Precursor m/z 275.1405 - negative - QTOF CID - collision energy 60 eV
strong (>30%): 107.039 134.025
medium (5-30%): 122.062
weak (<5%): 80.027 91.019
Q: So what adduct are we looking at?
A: [M-H]-
Q: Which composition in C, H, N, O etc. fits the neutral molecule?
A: C15H20N2O3
Q: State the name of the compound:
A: 2-(1-cyclobutyl-N-methylformamido)-N-(3-methoxyphenyl)acetamide
Q: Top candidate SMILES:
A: N(C(=O)CN(C)C(=O)C1CCC1)c1cccc(OC)c1
